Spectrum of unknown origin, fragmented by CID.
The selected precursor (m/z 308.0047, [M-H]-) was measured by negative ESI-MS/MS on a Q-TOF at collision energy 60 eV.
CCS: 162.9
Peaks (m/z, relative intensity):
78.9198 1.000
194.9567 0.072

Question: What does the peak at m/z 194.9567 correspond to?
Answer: C7H4BrN2-
Question: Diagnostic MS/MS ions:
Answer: 78.9198 = bromide
Question: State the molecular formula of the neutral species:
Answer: C12H12BrN3O2
Question: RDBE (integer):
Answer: 8
Question: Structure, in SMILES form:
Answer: CC(=O)NC(C)C(=O)Nc1ccc(Br)c(C#N)c1
